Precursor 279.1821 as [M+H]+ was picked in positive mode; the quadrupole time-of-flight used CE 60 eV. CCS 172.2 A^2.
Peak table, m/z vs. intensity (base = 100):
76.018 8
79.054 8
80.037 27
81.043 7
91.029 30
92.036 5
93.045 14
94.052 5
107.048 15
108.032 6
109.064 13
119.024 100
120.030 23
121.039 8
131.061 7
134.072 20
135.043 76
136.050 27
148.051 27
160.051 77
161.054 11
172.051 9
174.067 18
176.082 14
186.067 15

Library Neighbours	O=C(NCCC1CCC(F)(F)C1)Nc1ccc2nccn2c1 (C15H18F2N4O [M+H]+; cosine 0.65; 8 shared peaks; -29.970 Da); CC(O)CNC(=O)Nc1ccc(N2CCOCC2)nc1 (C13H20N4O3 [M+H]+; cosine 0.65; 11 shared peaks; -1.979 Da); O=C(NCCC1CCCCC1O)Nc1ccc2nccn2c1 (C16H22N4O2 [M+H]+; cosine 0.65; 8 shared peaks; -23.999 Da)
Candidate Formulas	C14H22N4O2 (+2.0 ppm), C11H23FN4O3 (-2.1 ppm), C14H30OS2 (+3.7 ppm), C9H23ClN8 (+5.0 ppm); 7 CHNOPSFCl formulas within 10 ppm
Formula	C14H22N4O2
Fragments	160.051 C8H6N3O+, 119.024 C6H3N2O+, 91.029 C5H3N2+
Groups	urea, pyridine, morpholine
Smiles	CCNC(=O)Nc1ccc(N2CC(C)OC(C)C2)nc1
